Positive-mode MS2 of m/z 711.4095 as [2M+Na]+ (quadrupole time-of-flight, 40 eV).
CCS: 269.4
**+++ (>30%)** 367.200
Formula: C20H28N2O3
Precursor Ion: C40H56N4NaO6+
